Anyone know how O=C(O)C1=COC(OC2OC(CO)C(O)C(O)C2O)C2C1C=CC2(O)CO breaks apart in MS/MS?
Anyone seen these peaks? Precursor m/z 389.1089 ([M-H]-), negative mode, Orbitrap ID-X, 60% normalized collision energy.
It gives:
# 30-100%
59.0132 [C2H3O2-] 71.0132 [C3H3O2-] 147.0443 [C9H7O2-]
# 5-30%
89.0238 [C3H5O3-] 119.0495 [C8H7O-] 121.0288 [C7H5O2-] 129.0339 [C9H5O-] 135.0444 [C8H7O2-]
